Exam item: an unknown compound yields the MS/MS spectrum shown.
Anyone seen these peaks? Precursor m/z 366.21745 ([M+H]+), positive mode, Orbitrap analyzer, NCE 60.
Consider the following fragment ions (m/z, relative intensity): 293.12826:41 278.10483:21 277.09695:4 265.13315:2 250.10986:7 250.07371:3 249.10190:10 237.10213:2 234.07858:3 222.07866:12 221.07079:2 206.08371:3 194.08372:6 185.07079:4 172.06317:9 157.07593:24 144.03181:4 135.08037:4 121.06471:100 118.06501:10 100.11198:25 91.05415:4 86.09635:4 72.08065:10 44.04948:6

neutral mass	365.2103
fragments	293.12826 C18H17N2O2+, 278.10483 C17H14N2O2+, 249.10190 C16H13N2O+, 222.07866 C14H10N2O+, 157.07593 C10H9N2+, 121.06471 C8H9O+, 100.11198 C6H14N+, 72.08065 C4H10N+
neutral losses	C4H11N (diethylamine) to 293.12826
diagnostic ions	121.06471 = methoxybenzyl
formula	C22H27N3O2
rdbe	11
smiles	CCN(CC)CCn1c(=O)c(Cc2ccc(OC)cc2)nc2ccccc21
name	Caroverine
